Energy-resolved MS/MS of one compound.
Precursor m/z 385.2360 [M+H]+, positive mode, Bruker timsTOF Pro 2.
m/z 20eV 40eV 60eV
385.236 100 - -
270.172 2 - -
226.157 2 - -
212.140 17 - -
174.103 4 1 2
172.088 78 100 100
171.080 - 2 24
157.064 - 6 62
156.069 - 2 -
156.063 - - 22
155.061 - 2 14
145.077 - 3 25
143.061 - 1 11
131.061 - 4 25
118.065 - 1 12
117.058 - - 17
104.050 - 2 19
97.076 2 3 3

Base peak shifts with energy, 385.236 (C20H29N6O2+) first, then 172.088 (C10H10N3+) at the top of the ramp.
1. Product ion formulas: 212.140 C10H18N3O2+, 172.088 C10H10N3+, 155.061 C10H7N2+, 145.077 C9H9N2+, 143.061 C9H7N2+, 131.061 C8H7N2+
2. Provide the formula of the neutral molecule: C20H28N6O2
3. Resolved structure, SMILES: Cn1cc(CN2CCN(CC(=O)N3CCOCC3)CC2)c(-c2ccncc2)n1
4. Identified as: 2-(4-{[1-methyl-3-(pyridin-4-yl)-1H-pyrazol-4-yl]methyl}piperazin-1-yl)-1-(morpholin-4-yl)ethan-1-one
